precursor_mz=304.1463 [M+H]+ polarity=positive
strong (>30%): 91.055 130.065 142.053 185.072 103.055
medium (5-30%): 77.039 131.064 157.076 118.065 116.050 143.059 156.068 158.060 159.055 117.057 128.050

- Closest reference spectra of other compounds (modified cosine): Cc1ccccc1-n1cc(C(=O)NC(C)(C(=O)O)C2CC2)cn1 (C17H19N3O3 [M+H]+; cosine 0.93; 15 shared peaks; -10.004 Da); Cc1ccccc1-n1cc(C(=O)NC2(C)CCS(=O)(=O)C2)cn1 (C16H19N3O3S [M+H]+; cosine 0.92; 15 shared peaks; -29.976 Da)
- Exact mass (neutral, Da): 303.1383
- Candidate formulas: C10H24Cl2FN5 (-0.8 ppm), C8H20ClF2N7O (+1.4 ppm), C16H18FN3O2 (+2.4 ppm), C14H23FNO3P (-3.1 ppm), C13H22ClF4N (+4.4 ppm); 27 CHNOPSFCl formulas within 10 ppm
- Based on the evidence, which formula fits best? C16H18FN3O2
- What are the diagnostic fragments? 77.039 = phenyl
- SMILES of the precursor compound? Cc1ccccc1-n1cc(C(=O)N2CCOC(CF)C2)cn1
- Instrument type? Bruker timsTOF Pro 2
- CE: 60 eV
- Collision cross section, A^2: 172.6
